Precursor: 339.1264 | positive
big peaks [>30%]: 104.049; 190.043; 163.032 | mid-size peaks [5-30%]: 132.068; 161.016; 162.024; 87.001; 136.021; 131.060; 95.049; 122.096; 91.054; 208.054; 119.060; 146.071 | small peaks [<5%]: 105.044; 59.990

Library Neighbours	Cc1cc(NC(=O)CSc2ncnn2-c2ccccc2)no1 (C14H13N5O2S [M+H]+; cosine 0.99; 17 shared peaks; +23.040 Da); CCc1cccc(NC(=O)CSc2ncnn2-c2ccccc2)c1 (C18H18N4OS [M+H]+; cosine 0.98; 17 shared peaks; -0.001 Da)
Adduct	[M+H]+
Formula	C18H18N4OS
Fragments	190.043 C9H8N3S+; 161.016 C8H5N2S+; 122.096 C8H12N+; 104.049 C7H6N+; 91.054 C7H7+
Smiles	Cc1ccc(NC(=O)CSc2ncn(-c3ccccc3)n2)c(C)c1
Instrument	Orbitrap ID-X
Collision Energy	NCE 60%
